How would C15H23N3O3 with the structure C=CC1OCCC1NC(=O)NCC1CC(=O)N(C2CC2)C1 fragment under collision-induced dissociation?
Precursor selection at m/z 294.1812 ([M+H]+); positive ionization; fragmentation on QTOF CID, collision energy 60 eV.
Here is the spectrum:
67.0546 (13) / 68.0497 (15) / 72.0812 (15) / 77.0388 (82) / 78.0341 (11) / 79.0544 (57) / 80.0500 (100) / 81.0575 (92) / 84.0808 (19) / 94.0654 (39) / 96.0814 (85) / 98.0604 (20)
Ion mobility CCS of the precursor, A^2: 163.8
